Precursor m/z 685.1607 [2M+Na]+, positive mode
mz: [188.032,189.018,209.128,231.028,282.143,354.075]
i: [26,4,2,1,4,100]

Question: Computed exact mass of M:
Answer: 331.0856
Question: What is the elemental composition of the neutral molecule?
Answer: C17H14FNO5
Question: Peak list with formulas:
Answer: 354.075 C17H14FNNaO5+, 189.018 C10H5O4+, 188.032 C8H7NNaO3+
Question: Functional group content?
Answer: carboxylic acid; amide; benzene ring; aryl fluoride
Question: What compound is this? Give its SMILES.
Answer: O=C(O)CC(NC(=O)c1cccc2c1OCO2)c1ccc(F)cc1
Question: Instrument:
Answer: Bruker timsTOF Pro 2
Question: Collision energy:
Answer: 60 eV
Question: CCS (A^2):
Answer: 256.3
